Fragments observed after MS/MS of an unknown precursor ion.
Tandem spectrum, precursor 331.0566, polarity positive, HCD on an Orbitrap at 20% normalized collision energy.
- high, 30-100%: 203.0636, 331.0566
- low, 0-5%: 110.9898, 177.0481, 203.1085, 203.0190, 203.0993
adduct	[M+H]+
formula	C16H14N2O2S2
smiles	Cc1cccc2sc(N3CC(OC(=O)c4ccsc4)C3)nc12
